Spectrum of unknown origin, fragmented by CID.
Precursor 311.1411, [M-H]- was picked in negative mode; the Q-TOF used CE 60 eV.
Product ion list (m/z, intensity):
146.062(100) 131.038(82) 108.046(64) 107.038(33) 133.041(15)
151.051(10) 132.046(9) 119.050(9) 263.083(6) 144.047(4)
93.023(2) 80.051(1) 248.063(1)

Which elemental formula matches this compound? C18H20N2O3. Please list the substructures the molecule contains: amide, benzene ring, pyridine. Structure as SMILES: CCOc1ccc2c(c1)CN(C(=O)c1c[nH]c(C)cc1=O)CC2. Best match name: 5-(7-ethoxy-1,2,3,4-tetrahydroisoquinoline-2-carbonyl)-2-methyl-1,4-dihydropyridin-4-one.
